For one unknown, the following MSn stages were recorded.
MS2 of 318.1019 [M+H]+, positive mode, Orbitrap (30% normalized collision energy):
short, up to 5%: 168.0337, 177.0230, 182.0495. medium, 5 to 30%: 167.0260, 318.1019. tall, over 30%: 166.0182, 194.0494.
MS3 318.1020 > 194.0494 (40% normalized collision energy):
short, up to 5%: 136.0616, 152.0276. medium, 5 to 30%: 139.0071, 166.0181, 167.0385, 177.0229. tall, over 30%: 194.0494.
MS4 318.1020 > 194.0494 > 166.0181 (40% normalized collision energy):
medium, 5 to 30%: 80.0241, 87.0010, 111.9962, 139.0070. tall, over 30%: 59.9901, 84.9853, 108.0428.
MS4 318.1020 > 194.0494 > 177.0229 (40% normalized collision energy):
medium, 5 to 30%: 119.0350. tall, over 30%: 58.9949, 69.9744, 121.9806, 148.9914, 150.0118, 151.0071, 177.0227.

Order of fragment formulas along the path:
C14H16N5O2S+ -(C7H8O2)-> C7H8N5S+ -(C2H4)-> C5H4N5S+
C14H16N5O2S+ -(C7H8O2)-> C7H8N5S+ -(H3N)-> C7H5N4S+
1. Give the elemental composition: C14H15N5O2S
2. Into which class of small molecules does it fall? Organoheterocyclic compounds / Imidazopyrimidines
3. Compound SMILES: O(CCSc1nc2ncnc(N)c2[nH]1)c1ccccc1OC
